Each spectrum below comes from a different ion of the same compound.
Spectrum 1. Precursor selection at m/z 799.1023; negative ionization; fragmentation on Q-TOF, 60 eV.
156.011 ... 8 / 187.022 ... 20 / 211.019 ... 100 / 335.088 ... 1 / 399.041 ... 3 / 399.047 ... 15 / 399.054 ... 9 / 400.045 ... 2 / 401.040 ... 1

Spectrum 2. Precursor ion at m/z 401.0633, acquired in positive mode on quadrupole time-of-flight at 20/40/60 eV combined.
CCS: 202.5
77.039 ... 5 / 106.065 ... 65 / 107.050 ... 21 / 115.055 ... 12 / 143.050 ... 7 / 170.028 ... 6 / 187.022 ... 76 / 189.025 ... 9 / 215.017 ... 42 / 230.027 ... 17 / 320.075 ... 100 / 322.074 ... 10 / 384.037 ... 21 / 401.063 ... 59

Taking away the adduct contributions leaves 400.0548 from 799.1023 as [2M-H]-; 400.0560 from 401.0633 as [M+H]+.
Predicted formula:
C19H16N2O4S2
Assigned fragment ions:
from the [M+H]+ precursor, 320.075 C19H14NO2S+, 215.017 C12H7O2S+, 187.022 C11H7OS+, 107.050 C7H7O+, 106.065 C7H8N+
Molecule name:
N-[(4-sulfamoylphenyl)methyl]-4H-thieno[3,2-c]chromene-2-carboxamide
Inferred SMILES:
NS(=O)(=O)c1ccc(CNC(=O)c2cc3c(s2)-c2ccccc2OC3)cc1
